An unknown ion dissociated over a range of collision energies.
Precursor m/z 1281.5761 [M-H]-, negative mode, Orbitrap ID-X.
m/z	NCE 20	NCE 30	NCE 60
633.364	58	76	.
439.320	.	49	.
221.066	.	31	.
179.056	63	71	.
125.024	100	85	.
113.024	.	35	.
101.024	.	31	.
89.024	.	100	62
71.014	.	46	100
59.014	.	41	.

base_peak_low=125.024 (C6H5O3-); base_peak_high=71.014 (C3H3O2-)
1. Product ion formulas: 633.364 C35H53O10-, 221.066 C8H13O7-, 179.056 C6H11O6-, 125.024 C6H5O3-, 113.024 C5H5O3-, 101.024 C4H5O3-, 89.024 C3H5O3-, 71.014 C3H3O2-
2. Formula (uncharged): C59H94O30
3. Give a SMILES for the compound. C(O)C1OC(OCC2OC(OCC3OC(OC(=O)C45CCC(C)(C)CC4C4=CCC6C7(C)CCC(OC8OCC(O)C(O)C8O)C(C)(C(=O)O)C7CCC6(C)C4(C)CC5O)C(O)C(OC4OC(CO)C(O)C(O)C4O)C3O)C(O)C(O)C2O)C(O)C(O)C1O
4. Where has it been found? Saponaria officinalis
